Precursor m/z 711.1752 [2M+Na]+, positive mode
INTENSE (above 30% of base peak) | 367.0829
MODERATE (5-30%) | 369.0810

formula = C18H17ClN2O3
instrument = Bruker timsTOF Pro 2
collision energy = 20/40/60 eV combined
ccs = 253.9
